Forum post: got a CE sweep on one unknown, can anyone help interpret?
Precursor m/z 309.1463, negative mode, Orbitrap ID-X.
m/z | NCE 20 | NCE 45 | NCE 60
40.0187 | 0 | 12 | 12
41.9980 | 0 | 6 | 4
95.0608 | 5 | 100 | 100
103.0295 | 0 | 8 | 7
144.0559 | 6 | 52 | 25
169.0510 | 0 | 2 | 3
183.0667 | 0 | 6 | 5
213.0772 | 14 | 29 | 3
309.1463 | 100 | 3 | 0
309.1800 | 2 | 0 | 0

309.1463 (C16H17N6O-) is most intense at low collision energy but is overtaken by 95.0608 (C5H7N2-) at high collision energy.
{"adduct": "[M-H]-", "fragments": "213.0772 C11H9N4O-, 144.0559 C8H6N3-, 95.0608 C5H7N2-, 40.0187 C2H2N-", "formula": "C16H18N6O", "smiles": "Cc1cc(C)n(CCNC(=O)c2cc(-c3ccccn3)n[nH]2)n1"}
